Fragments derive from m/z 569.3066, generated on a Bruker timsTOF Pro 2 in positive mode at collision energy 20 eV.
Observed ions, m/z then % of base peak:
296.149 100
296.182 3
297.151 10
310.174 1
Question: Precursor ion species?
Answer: [2M+Na]+
Question: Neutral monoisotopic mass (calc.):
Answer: 273.1590
Question: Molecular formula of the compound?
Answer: C14H19N5O
Question: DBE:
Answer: 8
